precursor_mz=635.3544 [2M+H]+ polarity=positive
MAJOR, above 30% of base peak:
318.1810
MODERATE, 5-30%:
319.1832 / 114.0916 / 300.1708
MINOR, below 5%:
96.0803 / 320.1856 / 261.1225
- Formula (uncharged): C17H23N3O3
- SMILES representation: O=C(CN1CCCC(O)C1)Nc1cccc(C(=O)NC2CC2)c1
- Instrument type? Bruker timsTOF Pro 2
- Which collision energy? stepped 20/40/60 eV
- Collision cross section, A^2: 251.4
